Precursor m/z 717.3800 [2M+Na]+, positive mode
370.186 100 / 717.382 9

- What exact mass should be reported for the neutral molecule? 347.1957
- Elemental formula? C17H25N5O3
- Calc. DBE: 8
- Which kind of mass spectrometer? Bruker timsTOF Pro 2
- CE: 20 eV
- CCS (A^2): 274.3
